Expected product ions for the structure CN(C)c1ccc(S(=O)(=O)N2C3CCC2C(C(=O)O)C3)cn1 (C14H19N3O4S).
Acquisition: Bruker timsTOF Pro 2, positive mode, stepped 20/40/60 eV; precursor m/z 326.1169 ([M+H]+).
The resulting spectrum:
Intense (30-100%): 326.118 [C14H20N3O4S+]
Moderate (5-30%): 94.066 [C6H8N+] 109.077 [C6H9N2+] 121.077 [C7H9N2+] 122.084 [C7H10N2+] 137.072 185.039 [C7H9N2O2S+]
Faint (0-5%): 79.043 [C5H5N+] 80.051 [C5H6N+] 93.058 [C6H7N+] 107.061 [C6H7N2+] 124.076 [C7H10NO+] 202.065 [C7H12N3O2S+]
CCS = 173.2
